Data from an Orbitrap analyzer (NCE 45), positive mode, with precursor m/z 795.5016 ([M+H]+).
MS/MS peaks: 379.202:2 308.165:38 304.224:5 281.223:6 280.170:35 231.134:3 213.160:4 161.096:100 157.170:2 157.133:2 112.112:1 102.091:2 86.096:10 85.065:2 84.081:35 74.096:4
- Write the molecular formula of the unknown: C43H66N6O8
- Parent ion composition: C43H67N6O8+
- What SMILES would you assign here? CCN(CC)CCCCC(NC(=O)C(CC(C)C)NC(=O)C(C)NC(=O)C(Cc1ccccc1)NC(=O)c1ccc(C(C)(C)C)cc1)C(=O)NC(CO)C(=O)OC
